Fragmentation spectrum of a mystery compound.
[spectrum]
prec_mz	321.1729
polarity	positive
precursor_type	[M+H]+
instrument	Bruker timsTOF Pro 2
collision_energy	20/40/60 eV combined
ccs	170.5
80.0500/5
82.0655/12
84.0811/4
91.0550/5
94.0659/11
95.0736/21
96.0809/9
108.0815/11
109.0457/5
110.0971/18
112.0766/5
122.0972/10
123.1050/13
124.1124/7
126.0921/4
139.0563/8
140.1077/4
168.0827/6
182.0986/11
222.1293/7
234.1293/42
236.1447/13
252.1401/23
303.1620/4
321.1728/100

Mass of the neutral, [M+H]+ basis: 321.1729 - 1.0073 = 320.1656 Da
Against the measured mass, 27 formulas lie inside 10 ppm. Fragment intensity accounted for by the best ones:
C16H21FN4O2 +2.4 ppm, 100%
C9H18F2N10O +7.2 ppm, 100%
C11H24N6O3S +8.0 ppm, 98%
No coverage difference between C16H21FN4O2 and C9H18F2N10O was observed; formula = C16H21FN4O2 (+2.4 ppm, RDBE 8).
My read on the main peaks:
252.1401 C14H19FNO2+, loss of C2H3N3
236.1447 C14H19FNO+, loss of C2H3N3O
234.1293 C14H17FNO+, loss of C2H5N3O
110.0971 C7H12N+, loss of C9H10FN3O2
82.0655 C5H8N+, loss of C11H14FN3O2
Note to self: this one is C(COc1ccccc1F)N1CCCC(O)(Cn2ccnn2)C1, C16H21FN4O2.
